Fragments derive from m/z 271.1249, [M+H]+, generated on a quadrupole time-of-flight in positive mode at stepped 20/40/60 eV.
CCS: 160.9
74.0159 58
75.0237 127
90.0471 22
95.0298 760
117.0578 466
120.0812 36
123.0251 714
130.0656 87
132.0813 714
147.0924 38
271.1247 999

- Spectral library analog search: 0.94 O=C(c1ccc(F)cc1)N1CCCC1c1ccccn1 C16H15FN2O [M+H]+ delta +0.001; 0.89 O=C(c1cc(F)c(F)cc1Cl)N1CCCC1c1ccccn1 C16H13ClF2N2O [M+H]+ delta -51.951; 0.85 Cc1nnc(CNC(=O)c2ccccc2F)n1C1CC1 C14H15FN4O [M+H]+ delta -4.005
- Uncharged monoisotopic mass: 270.1168
- Proposed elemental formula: C16H15FN2O
- Inferred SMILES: O=C(c1cccc(F)c1)N1CCCC1c1ccccn1
- Name: 2-[1-(3-fluorobenzoyl)pyrrolidin-2-yl]pyridine
